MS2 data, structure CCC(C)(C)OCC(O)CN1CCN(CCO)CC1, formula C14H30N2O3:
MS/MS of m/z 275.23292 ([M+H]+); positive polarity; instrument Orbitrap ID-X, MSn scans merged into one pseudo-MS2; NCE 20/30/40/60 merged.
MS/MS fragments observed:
| mz | int | Annotation |
| ---: | ---: | ---: |
| 56.04948 | 10 | C3H6N+ |
| 70.06511 | 16 | C4H8N+ |
| 71.08539 | 9 | C5H11+ |
| 84.08077 | 5 | C5H10N+ |
| 88.07569 | 10 | C4H10NO+ |
| 97.07608 | 8 | C5H9N2+ |
| 100.07568 | 11 | C5H10NO+ |
| 118.08626 | 9 | C5H12NO2+ |
| 128.09445 | 6 | C6H12N2O+ |
| 187.14406 | 8 | C9H19N2O2+ |
| 205.15470 | 100 | C9H21N2O3+ |
| 275.23301 | 24 | C14H31N2O3+ |
